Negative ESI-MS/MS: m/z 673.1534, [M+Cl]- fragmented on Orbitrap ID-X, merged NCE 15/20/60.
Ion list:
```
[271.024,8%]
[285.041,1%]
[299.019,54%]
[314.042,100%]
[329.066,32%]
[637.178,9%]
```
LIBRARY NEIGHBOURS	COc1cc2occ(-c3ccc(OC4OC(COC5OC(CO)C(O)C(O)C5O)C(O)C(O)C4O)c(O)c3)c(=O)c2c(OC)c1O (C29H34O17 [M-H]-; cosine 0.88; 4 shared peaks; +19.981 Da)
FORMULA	C29H34O16
FRAGMENTS	637.178 C29H33O16-; 329.066 C17H13O7-; 314.042 C16H10O7-; 299.019 C15H7O7-; 271.024 C14H7O6-
CLASS	Phenylpropanoids and polyketides > Flavonoids
NP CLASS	Shikimates and Phenylpropanoids > Flavonoids > Flavonols
GROUPS	phenol; alcohol; methoxy; glycoside; benzene ring
SMILES	O=c1c(OC2OC(COC3OC(C)C(O)C(O)C3O)C(O)C(O)C2O)c(-c2ccc(OC)c(O)c2)oc2cc(OC)cc(O)c12
NAME	Ombuoside
REPORTED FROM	Gynostemma pentaphyllum
